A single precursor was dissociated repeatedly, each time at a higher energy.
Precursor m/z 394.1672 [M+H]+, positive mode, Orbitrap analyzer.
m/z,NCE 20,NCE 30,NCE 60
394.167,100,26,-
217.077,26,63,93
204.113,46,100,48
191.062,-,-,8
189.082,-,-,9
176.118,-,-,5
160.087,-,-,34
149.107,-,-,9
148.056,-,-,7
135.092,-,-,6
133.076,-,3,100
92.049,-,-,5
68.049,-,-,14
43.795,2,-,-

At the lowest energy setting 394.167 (C21H21FN5O2+) is the base peak; at the highest, 133.076 (C8H9N2+) is.
{"fragments": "217.077 C12H10FN2O+, 204.113 C11H14N3O+, 160.087 C9H10N3+, 133.076 C8H9N2+", "formula": "C21H20FN5O2", "smiles": "C(Cn1nc(-c2ccc(F)cc2)ccc1=O)NC(=O)c1cc(C)nc(C2CC2)n1"}
